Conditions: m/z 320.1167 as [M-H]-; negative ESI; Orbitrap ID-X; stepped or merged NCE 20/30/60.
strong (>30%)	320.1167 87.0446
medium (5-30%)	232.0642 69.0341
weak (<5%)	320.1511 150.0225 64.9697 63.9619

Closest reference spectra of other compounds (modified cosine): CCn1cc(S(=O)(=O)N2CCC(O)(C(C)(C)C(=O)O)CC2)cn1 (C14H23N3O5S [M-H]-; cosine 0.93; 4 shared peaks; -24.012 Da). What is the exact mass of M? 321.1246. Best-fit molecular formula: C13H23NO6S. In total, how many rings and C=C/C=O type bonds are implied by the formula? 3. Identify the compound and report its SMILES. CC(C)(C(=O)O)C1(O)CCN(S(=O)(=O)C2CCOC2)CC1.
